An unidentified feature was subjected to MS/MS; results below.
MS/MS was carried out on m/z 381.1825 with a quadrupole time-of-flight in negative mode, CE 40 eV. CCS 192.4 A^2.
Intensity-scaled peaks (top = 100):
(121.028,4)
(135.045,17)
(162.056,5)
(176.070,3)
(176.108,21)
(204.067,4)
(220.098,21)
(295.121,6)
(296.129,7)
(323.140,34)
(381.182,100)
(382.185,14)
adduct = [M-H]-
formula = C22H26N2O4
groups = amide; phenol; tertiary amine; benzene ring; morpholine
smiles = O=C(c1cccc(CN2CCOCC2)c1)N1CCOC(c2cccc(O)c2)C1
